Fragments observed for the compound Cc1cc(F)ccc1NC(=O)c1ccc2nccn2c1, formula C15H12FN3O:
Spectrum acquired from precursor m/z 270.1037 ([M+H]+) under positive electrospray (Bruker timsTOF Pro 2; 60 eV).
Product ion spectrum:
abundant (> 30 %): 78.035 / 117.046 / 118.053
less abundant (5–30 %): 91.030 / 91.042 / 92.038 / 119.061 [C7H7N2+]
low abundance (≤ 5 %): 90.034 [C6H4N+] / 109.046 [C7H6F+] / 124.056 [C7H7FN+] / 144.056 / 184.057
CCS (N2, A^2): 164.3
